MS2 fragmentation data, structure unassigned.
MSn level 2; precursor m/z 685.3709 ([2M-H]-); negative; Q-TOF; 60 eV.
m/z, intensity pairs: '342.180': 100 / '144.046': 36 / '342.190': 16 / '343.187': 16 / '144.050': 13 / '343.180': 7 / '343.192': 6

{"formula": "C19H25N3O3", "name": "N-{[1-(2-methoxyethyl)piperidin-4-yl]methyl}-4-oxo-1,4-dihydroquinoline-2-carboxamide", "smiles": "COCCN1CCC(CNC(=O)c2cc(=O)c3ccccc3[nH]2)CC1"}
